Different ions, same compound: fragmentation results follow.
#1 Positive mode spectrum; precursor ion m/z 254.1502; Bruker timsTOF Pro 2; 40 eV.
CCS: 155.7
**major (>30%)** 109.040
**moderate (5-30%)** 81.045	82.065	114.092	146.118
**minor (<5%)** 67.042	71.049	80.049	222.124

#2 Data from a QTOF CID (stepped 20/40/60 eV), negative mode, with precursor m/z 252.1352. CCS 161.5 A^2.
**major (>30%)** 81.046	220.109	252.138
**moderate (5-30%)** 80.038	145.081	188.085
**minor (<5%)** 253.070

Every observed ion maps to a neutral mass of 253.1429 from 254.1502 as [M+H]+; 253.1425 from 252.1352 as [M-H]-.
Proposed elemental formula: C12H19N3O3
What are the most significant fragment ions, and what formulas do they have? from the [M+H]+ precursor, 146.118 C7H16NO2+, 114.092 C6H12NO+, 109.040 C5H5N2O+, 82.065 C5H8N+, 81.045 C4H5N2+
Give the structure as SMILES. COCC1CC(OC)CN1C(=O)c1c[nH]c(C)n1
Give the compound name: 4-[(2S,4R)-4-methoxy-2-(methoxymethyl)pyrrolidine-1-carbonyl]-2-methyl-1H-imidazole
